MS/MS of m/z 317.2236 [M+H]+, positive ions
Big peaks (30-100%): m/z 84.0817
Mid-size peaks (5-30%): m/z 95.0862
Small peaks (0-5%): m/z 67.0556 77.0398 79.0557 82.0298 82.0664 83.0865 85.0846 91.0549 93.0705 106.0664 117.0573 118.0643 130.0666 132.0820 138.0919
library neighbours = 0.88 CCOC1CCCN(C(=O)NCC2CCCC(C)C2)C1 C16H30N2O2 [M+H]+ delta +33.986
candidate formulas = C16H29FN2O3 (+0.3 ppm), C12H28N8S (+1.8 ppm), C19H28N2O2 (+3.9 ppm), C14H29ClN6 (+6.6 ppm), C14H26F2N6 (-7.5 ppm); 13 CHNOPSFCl formulas within 10 ppm
formula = C19H28N2O2
fragments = 95.0862 C7H11+; 84.0817 C5H10N+; 77.0398 C6H5+
diagnostic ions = 84.0817 = tetrahydropyridinium (piperidine type), 77.0398 = phenyl
smiles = C1C(CC)OCCC1C(=O)N1CCCC(Nc2ccccc2)C1
instrument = Bruker timsTOF Pro 2
collision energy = 60 eV
ccs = 178.8
